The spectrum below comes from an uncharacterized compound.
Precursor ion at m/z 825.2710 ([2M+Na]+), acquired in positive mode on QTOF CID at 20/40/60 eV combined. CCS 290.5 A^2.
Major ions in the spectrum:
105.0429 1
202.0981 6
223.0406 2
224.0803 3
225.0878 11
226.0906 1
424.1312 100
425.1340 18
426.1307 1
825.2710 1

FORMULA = C20H23N3O4S
SMILES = CCOc1ccc(S(=O)(=O)Nc2c(C)n(C)n(-c3ccccc3)c2=O)cc1C
NAME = N-(1,5-dimethyl-3-oxo-2-phenyl-2,3-dihydro-1H-pyrazol-4-yl)-4-ethoxy-3-methylbenzene-1-sulfonamide
